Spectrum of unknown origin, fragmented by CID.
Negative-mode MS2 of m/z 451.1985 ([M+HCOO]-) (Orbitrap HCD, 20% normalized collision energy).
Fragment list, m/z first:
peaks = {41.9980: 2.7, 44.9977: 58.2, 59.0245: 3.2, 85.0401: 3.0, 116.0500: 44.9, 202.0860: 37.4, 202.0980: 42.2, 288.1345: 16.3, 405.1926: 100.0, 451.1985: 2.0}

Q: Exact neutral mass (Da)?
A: 406.2005
Q: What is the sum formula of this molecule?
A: C23H26N4O3
Q: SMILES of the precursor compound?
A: CCOc1ccc(N2CC(NC(=O)NCCn3ccc4ccccc43)CC2=O)cc1
